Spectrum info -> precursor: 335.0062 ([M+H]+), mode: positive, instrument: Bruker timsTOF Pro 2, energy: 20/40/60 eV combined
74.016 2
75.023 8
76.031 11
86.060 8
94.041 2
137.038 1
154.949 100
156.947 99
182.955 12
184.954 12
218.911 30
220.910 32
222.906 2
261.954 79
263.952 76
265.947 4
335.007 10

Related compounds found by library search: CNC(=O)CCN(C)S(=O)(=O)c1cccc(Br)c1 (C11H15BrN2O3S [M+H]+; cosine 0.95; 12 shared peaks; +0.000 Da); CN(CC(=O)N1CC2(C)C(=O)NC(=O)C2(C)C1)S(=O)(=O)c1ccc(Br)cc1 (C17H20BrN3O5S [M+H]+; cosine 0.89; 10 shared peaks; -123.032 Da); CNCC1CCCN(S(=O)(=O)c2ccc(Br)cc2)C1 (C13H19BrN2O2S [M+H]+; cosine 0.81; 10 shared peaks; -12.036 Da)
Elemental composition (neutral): C11H15BrN2O3S
Formula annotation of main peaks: 261.954 C8H9BrNO2S+, 218.911 C6H4BrO2S+, 154.949 C6H4Br+
Q: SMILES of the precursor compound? CNC(=O)CCN(C)S(=O)(=O)c1ccccc1Br
